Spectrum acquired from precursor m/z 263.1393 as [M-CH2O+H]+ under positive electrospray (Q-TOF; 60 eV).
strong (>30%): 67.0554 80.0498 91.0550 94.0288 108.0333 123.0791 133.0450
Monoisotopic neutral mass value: 292.1423
Possible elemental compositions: C15H20N2O4 (+1.0 ppm), C13H25O5P (-4.7 ppm), C8H17FN8O3 (+6.2 ppm); 23 CHNOPSFCl formulas within 10 ppm
What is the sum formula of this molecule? C15H20N2O4
Ion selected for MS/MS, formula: C14H19N2O3+
What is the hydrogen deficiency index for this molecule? 7
Moieties: carboxylic acid, amide, piperidine
Which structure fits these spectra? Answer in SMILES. O=C(O)C1CCC(C2CCN(C(=O)c3ccc[nH]3)CC2)O1
